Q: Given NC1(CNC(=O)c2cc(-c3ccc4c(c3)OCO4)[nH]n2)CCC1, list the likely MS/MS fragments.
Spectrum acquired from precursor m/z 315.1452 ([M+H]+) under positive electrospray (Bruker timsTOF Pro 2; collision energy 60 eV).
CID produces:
75.0239, 3% C6H3+;
77.0394, 7% C6H5+;
78.0343, 2%;
101.0394, 12%;
102.0358, 9%;
104.0503, 16%;
121.0293, 3% C7H5O2+;
122.0365, 3% C5H4N3O+;
129.0355, 10%;
130.0306, 10%;
132.0451, 3%;
157.0306, 7%;
159.0451, 6%;
160.0399, 100%;
187.0509, 4% C10H7N2O2+;
215.0460, 19% C11H7N2O3+
CCS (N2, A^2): 182.2
